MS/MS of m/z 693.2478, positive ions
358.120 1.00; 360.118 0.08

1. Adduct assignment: [2M+Na]+
2. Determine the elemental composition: C16H21N3O3S
3. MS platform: Bruker timsTOF Pro 2
4. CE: 20 eV
5. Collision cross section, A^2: 242.6
